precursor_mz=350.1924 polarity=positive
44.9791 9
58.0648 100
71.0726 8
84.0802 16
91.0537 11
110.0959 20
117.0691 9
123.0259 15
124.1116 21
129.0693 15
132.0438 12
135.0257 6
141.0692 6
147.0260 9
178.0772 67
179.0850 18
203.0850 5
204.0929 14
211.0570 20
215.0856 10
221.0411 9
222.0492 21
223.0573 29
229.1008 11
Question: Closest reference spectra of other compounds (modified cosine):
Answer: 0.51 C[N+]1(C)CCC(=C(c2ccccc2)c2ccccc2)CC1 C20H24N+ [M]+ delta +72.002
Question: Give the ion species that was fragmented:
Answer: [M+H-H2O]+
Question: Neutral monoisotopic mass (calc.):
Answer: 367.1970
Question: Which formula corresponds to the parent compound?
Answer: C23H29NOS
Question: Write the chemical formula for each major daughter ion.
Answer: 223.0573 C15H11S+, 178.0772 C14H10+, 58.0648 C3H8N+
Question: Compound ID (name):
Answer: 11-)2-)(dimethylamino)methyl(cyclohexyl(-6H-benzo)c()1(benzothiepin-11-ol
Question: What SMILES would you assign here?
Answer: OC1(C2CCCCC2CN(C)C)c2ccccc2CSc2ccccc21
Question: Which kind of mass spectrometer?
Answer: Orbitrap ID-X
Question: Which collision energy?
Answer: NCE 60
